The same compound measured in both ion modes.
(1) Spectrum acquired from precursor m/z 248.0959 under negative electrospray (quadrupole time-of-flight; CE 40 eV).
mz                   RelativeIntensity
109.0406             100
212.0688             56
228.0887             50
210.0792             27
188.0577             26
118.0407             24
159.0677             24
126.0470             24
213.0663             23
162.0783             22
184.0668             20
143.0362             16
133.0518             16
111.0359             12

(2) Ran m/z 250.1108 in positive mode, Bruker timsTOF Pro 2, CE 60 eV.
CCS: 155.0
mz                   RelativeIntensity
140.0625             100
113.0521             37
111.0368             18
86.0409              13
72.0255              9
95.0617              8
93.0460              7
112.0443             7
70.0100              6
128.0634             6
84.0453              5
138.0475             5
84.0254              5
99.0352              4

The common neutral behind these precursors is 249.1032 from 248.0959 as [M-H]-; 249.1035 from 250.1108 as [M+H]+.
{"formula": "C11H12FN5O", "fragments": "from the [M+H]+ precursor, 140.0625 C6H7FN3+, 128.0634 C5H7FN3+, 113.0521 C5H6FN2+, 112.0443 C5H5FN2+, 111.0368 C5H4FN2+", "smiles": "n1cnc(C)c(F)c1NCc1nc(C)cc(=O)[nH]1"}
